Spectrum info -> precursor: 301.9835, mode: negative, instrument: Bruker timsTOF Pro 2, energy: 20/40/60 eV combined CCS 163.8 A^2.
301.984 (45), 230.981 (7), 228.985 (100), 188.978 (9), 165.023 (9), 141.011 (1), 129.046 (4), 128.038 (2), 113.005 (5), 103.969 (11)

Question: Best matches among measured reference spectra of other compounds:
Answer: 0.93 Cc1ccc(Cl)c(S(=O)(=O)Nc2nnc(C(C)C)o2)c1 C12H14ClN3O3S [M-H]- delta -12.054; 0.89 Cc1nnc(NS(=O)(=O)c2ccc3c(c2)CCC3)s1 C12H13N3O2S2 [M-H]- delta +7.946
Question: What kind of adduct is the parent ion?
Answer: [M-H]-
Question: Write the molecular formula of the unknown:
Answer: C10H10ClN3O2S2
Question: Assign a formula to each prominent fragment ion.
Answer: 188.978 C7H6ClO2S-
Question: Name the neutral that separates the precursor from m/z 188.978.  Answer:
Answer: C3H3N3S
Question: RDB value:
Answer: 7
Question: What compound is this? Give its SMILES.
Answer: Cc1ccc(S(=O)(=O)Nc2nnc(C)s2)c(Cl)c1
